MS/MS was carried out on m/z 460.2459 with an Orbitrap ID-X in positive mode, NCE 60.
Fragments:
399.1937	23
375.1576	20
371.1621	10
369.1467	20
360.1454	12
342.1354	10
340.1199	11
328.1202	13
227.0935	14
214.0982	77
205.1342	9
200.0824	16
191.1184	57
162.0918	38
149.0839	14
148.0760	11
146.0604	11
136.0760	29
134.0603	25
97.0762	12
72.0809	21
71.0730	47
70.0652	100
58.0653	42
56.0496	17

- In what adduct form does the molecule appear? [M+H]+
- Ion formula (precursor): C25H30N7O2+
- Major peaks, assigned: 399.1937 C23H23N6O+; 191.1184 C11H15N2O+; 162.0918 C10H12NO+; 136.0760 C8H10NO+; 134.0603 C8H8NO+; 71.0730 C4H9N+; 70.0652 C4H8N+; 58.0653 C3H8N+
- What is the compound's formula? C25H29N7O2
- Ring/double-bond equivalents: 15
- Name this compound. ERK5-IN-1
- Elucidated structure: C1CN(C)CCN1c1ccc(Nc2ncc3c(n2)N(C)c2ccccc2C(=O)N3C)c(OC)c1
